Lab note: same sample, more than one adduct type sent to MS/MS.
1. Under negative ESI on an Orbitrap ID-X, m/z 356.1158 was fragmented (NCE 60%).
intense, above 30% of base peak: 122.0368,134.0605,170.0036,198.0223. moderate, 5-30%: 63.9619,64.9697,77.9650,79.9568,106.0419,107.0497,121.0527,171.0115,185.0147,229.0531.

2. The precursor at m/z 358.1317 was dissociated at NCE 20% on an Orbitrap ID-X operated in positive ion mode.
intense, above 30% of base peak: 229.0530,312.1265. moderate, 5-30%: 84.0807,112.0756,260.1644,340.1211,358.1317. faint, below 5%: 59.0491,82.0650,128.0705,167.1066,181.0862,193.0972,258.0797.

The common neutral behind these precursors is 357.1231 from 356.1158 as [M-H]-, 357.1244 from 358.1317 as [M+H]+.
1. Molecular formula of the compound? C16H23NO6S
2. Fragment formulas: from the [M+H]+ precursor, 340.1211 C16H22NO5S+; 312.1265 C15H22NO4S+; 229.0530 C10H13O4S+; 112.0756 C6H10NO+; 84.0807 C5H10N+
3. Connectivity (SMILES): COCCOc1ccc(S(=O)(=O)N2CCCC(C(=O)O)C2)cc1C
